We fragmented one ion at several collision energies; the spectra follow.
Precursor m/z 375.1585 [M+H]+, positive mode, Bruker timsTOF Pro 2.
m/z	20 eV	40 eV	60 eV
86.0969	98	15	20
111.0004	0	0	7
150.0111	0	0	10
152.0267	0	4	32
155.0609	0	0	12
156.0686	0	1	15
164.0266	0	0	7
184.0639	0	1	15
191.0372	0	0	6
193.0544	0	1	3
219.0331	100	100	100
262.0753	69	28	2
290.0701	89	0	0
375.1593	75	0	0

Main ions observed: 290.0701 C14H13ClN3O2+; 262.0753 C13H13ClN3O+; 219.0331 C11H8ClN2O+; 156.0686 C10H8N2+; 155.0609 C10H7N2+; 86.0969 C5H12N+
Neutral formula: C19H23ClN4O2
Identified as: 1-(2-chlorophenyl)-5-methyl-N-[1-oxo-1-(piperidin-1-yl)propan-2-yl]-1H-pyrazole-4-carboxamide
SMILES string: Cc1c(C(=O)NC(C)C(=O)N2CCCCC2)cnn1-c1ccccc1Cl
